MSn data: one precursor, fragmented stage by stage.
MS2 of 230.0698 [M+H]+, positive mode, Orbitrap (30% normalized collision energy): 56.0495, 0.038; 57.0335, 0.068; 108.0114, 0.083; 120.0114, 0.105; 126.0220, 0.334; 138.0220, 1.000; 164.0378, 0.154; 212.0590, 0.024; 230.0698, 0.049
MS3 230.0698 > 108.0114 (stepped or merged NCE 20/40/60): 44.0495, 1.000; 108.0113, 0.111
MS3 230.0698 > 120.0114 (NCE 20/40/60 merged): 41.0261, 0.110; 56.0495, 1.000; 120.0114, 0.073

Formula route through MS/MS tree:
C6H16NO6S+ -(C4H10O4)-> C2H6NO2S+
C6H16NO6S+ -(C3H10O4)-> C3H6NO2S+
FORMULA	C6H15NO6S
CLASS	Organic acids and derivatives > Organic sulfonic acids and derivatives > Organosulfonic acids and derivatives
NAME	TES
SMILES	OCC(CO)(CO)NCCS(=O)(=O)O
